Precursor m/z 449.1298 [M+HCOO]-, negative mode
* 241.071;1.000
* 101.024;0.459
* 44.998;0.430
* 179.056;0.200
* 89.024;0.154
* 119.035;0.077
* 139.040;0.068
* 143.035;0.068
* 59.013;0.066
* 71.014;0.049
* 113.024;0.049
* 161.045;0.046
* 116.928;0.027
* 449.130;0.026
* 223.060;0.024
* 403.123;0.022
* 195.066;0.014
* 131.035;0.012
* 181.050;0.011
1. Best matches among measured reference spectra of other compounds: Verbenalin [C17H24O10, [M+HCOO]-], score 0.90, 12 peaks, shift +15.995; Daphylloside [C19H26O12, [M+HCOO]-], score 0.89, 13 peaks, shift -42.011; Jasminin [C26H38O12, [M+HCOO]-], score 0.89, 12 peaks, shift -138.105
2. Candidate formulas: C17H24O11 (-0.7 ppm), C14H24F3N2O6P (-2.0 ppm), C13H27Cl2FN6OS (-3.0 ppm); 82 CHNOPSFCl formulas within 5 ppm
3. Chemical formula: C17H24O11
4. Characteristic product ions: 113.024 = hexuronic-acid or hexose ring fragment, 59.013 = acetate or sugar cross-ring ion
5. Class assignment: Lipids and lipid-like molecules > Prenol lipids > Terpene glycosides
6. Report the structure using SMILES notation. COC(=O)C1=COC(OC2OC(CO)C(O)C(O)C2O)C2C(CO)=CCC12O
7. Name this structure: Theviridoside
8. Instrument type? Orbitrap ID-X
9. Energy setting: NCE 20
